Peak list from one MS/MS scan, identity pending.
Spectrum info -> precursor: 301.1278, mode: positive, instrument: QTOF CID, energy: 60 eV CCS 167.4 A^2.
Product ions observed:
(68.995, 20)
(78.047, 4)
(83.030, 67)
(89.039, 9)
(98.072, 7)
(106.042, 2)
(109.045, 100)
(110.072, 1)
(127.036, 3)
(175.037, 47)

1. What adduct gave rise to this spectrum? [M+H]+
2. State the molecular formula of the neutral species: C13H15F3N4O
3. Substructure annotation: secondary amine; benzene ring; trifluoromethyl
4. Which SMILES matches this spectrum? Cc1nc(CCNCc2cccc(OC(F)(F)F)c2)n[nH]1
